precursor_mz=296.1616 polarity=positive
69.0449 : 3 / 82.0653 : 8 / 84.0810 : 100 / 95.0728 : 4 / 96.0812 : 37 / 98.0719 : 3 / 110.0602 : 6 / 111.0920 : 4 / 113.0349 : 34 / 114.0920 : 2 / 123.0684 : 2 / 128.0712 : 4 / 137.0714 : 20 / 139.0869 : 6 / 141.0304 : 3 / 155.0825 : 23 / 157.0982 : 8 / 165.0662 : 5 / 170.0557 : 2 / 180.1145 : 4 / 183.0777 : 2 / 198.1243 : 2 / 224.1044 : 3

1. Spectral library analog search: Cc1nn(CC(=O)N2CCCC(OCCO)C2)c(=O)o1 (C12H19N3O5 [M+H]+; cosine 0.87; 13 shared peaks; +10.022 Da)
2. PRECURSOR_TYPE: [M+H]+
3. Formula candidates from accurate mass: C15H17N7 (-0.7 ppm), C12H26NO5P (-1.8 ppm), C14H21N3O4 (+3.8 ppm), C9H19F2N7O2 (-8.5 ppm), C19H21NO2 (-9.8 ppm); 20 CHNOPSFCl formulas within 10 ppm
4. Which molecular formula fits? C14H21N3O4
5. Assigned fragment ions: 180.1145 C9H14N3O+, 128.0712 C6H10NO2+, 113.0349 C4H5N2O2+, 110.0602 C6H8NO+, 96.0812 C6H10N+, 95.0728 C6H9N+, 84.0810 C5H10N+, 82.0653 C5H8N+
6. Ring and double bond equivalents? 6
7. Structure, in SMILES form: Cc1nn(CC(=O)N2CCCC(OC3CCC3)C2)c(=O)o1
8. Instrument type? Bruker timsTOF Pro 2
9. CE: 40 eV
